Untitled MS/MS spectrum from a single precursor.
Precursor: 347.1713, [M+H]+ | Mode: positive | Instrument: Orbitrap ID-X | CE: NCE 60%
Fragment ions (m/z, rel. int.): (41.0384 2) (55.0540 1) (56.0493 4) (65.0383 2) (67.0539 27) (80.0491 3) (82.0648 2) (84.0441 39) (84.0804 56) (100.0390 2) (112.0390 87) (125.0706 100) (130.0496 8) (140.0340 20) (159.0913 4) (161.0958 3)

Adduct [M+H]+ -> M = 347.1713 - 1.0073 = 346.1640 Da
30 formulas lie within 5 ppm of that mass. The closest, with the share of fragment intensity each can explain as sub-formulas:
C17H22N4O4 -0.2 ppm, 100%
C11H23N8O3P +2.7 ppm, 100%
C14H23FN4O5 -3.5 ppm, 99%
C10H19FN10O3 +4.2 ppm, 100%
Tie-break: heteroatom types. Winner C17H22N4O4 (-0.2 ppm, RDBE 9); runner-up C11H23N8O3P needs more element kinds.
Peak-by-peak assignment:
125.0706 C6H9N2O+, loss of C11H14N2O3
112.0390 C5H6NO2+, loss of C12H17N3O2
84.0804 C5H10N+, loss of C12H13N3O4; tetrahydropyridinium (piperidine type)
84.0441 C4H6NO+, loss of C13H17N3O3
67.0539 C5H7+, loss of C12H16N4O4
Proposed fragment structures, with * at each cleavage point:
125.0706 *Oc1ncc(CC)cn1
112.0390 *CN1C(=O)CCC1=O
84.0804 *C1CCN(*)CC1
Conclusion: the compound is CCc1cnc(OC2CCN(C(=O)CN3C(=O)CCC3=O)CC2)nc1, formula C17H22N4O4.
Other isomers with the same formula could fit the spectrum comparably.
